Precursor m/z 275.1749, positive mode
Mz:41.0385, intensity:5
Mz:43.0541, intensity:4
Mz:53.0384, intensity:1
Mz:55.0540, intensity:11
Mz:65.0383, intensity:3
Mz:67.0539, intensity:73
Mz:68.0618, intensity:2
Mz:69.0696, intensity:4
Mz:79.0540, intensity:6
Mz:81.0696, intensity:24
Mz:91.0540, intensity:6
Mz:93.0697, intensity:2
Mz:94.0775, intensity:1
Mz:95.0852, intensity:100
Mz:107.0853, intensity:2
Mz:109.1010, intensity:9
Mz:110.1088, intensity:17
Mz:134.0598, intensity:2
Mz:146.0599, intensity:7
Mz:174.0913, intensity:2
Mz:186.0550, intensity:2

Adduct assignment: [M+H]+
Molecular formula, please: C16H22N2O2
Does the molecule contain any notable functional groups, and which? methoxy; primary amine; nitrile; benzene ring
Identify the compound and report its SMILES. COc1cc(OC2C(C)(C)C(N)C2(C)C)ccc1C#N
Instrument: Orbitrap ID-X
Collision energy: 60% (normalized)
